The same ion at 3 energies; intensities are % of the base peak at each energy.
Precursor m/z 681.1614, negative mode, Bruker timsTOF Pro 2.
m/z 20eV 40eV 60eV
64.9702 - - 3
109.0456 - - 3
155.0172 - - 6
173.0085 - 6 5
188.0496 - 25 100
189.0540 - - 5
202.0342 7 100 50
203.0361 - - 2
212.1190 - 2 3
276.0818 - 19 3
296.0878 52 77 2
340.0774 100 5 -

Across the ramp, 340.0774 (C14H15FN3O4S-) is the base peak at the low end and 188.0496 (C6H10N3O2S-) at the high end.
ADDUCT: [2M-H]-
FRAGMENTS: 340.0774 C14H15FN3O4S-, 296.0878 C13H15FN3O2S-, 202.0342 C8H9FNO2S-, 188.0496 C6H10N3O2S-
FORMULA: C14H16FN3O4S
SMILES: c1(C)cc(C(=O)O)c(F)c(S(=O)(=O)N(C)CCn2cccn2)c1
